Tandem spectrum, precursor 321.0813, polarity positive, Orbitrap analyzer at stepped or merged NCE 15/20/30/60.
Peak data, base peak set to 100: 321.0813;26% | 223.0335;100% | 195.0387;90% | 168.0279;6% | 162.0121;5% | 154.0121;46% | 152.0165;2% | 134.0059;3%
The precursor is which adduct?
[M+H]+
Chemical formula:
C14H13FN4O2S
Structural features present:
amide, aniline nitrogen, benzene ring, thiazole, aryl fluoride
Structural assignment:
Cc1cc(NC(=O)CN(C)c2nc3c(F)cccc3s2)no1
